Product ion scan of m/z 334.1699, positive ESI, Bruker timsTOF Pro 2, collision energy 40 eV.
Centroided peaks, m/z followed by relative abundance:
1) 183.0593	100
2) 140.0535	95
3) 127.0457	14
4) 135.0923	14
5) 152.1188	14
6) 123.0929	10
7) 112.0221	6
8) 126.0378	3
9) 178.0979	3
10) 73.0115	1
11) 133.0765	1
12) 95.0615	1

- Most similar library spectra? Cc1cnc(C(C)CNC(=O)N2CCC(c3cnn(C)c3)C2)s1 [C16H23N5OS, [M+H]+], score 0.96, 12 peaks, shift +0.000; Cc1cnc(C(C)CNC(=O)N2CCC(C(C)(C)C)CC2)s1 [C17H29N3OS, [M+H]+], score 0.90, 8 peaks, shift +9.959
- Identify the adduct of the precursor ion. [M+H]+
- What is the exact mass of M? 333.1623
- Which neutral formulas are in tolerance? C16H23N5OS (+0.9 ppm), C11H18F3N9 (-3.3 ppm), C13H21F2N5O3 (+4.1 ppm), C17H24N3O2P (+6.0 ppm), C18H21F2N3O (-7.9 ppm); 32 CHNOPSFCl formulas within 10 ppm
- What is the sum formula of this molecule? C16H23N5OS
- Fragmentation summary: 183.0593 C8H11N2OS+, 140.0535 C7H10NS+, 127.0457 C6H9NS+
- What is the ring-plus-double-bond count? 8
- Canonical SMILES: C(C)(CNC(=O)N1CCC(c2cnn(C)c2)C1)c1nc(C)cs1
